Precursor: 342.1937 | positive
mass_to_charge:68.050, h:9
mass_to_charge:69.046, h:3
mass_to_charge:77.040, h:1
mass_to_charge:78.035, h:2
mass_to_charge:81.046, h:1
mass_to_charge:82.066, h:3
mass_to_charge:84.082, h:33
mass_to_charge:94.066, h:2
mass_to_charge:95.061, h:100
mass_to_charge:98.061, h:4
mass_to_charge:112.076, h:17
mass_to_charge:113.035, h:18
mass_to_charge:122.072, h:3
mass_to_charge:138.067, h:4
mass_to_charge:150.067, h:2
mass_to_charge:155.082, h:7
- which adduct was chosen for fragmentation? [M+H]+
- What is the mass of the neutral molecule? 341.1852
- Based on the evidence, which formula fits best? C18H23N5O2
- Any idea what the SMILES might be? c1ccccc1N1CCCC(N(C)C(=O)NCCc2cn[nH]c2)C1=O
- MS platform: Bruker timsTOF Pro 2
- Collision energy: 60 eV
- Collision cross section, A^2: 175.6
